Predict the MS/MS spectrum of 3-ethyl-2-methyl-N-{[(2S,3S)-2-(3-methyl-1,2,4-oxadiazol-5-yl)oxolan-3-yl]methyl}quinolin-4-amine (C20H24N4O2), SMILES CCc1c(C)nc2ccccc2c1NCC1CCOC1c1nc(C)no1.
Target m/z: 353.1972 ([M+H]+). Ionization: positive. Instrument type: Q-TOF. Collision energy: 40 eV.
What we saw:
strong (>30%): 199.1238 [C13H15N2+]
medium (5-30%): 83.0490 [C5H7O+] 183.0922 [C12H11N2+] 187.1237 [C12H15N2+] 353.1978 [C20H25N4O2+]
weak (<5%): 83.0239 [C3H3N2O+] 167.0821 [C8H11N2O2+] 172.1056 185.1073 [C12H13N2+] 188.1074 241.1337 [C15H17N2O+] 296.1757
CCS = 185.5
